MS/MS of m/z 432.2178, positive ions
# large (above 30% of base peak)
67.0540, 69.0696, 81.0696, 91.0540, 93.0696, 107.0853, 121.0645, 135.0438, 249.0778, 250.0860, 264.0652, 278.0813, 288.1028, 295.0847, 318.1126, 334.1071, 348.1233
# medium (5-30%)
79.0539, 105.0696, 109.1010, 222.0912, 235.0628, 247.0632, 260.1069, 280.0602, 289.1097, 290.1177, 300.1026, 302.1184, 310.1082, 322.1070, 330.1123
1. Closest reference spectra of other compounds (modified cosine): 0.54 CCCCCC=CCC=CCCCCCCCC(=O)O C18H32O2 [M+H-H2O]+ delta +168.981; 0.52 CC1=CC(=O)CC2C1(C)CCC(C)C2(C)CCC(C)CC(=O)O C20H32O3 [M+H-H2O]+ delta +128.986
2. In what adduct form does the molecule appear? [M+H-H2O]+
3. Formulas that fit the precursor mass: C27H31NO5 (+1.9 ppm), C15H38Cl2N7O2P (+2.1 ppm), C17H30ClF2N9O (-4.2 ppm); 62 CHNOPSFCl formulas within 5 ppm
4. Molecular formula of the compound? C27H31NO5
5. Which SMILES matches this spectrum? COc1ccc(C2(O)c3c(ccc4c3OC(C)(CCC=C(C)C)C=C4)NC(=O)C2OC)cc1
6. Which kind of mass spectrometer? Orbitrap ID-X
7. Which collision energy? 60% (normalized)
